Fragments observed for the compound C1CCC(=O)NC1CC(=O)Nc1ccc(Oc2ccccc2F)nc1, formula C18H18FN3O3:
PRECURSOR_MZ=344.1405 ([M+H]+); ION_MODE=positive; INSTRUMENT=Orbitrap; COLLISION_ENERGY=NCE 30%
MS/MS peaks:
205.0773 | 1000 (C11H10FN2O+) / 98.0599 | 983 (C5H8NO+) / 247.0879 | 520 (C13H12FN2O2+) / 140.0706 | 92 (C7H10NO2+) / 344.1405 | 86 (C18H19FN3O3+) /
229.0775 | 30 (C13H10FN2O+) / 70.0650 | 23 (C4H8N+) / 55.0178 | 21 (C3H3O+)
